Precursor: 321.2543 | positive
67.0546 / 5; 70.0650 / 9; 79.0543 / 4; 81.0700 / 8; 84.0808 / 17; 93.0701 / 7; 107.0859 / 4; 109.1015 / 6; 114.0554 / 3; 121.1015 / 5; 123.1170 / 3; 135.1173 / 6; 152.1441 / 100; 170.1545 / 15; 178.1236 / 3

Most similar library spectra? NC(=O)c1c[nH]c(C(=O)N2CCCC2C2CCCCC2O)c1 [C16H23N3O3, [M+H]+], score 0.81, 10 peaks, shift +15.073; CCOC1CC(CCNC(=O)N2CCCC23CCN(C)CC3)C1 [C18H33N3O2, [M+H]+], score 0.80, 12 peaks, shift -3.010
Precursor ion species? [M+H]+
What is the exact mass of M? 320.2464
Formulas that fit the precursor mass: C12H32N8S (-0.1 ppm), C19H32N2O2 (+2.0 ppm), C14H33ClN6 (+4.7 ppm), C12H29FN8O (+6.8 ppm); 10 CHNOPSFCl formulas within 10 ppm
Formula: C19H32N2O2
From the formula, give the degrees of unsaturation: 5
2D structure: O=C(NCC1CC2CCC1C2)N1CCC(O)C(C2CCCC2)C1
Which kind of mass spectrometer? Bruker timsTOF Pro 2
Which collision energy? 40 eV
Collision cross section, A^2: 183.9
